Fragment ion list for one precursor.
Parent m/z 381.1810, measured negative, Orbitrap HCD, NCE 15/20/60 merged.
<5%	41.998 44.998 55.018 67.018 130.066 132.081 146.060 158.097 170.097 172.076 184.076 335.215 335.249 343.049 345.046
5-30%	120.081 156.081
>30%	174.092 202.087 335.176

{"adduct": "[M+HCOO]-", "formula": "C21H24N2O2", "smiles": "Cc1ccc(NC(=O)C2CC(=O)N(c3ccc(C)cc3C)C2)c(C)c1"}
